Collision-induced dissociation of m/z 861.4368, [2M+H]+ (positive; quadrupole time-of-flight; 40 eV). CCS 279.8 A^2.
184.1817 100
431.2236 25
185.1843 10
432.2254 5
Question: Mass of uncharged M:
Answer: 430.2151
Question: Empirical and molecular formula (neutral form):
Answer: C21H30N6O2S
Question: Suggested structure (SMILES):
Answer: CCN1CCN(C2CCN(C(=O)Nc3nnc(Cc4cccc(OC)c4)s3)C2)CC1
Question: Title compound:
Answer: 3-(4-ethylpiperazin-1-yl)-N-{5-[(3-methoxyphenyl)methyl]-1,3,4-thiadiazol-2-yl}pyrrolidine-1-carboxamide
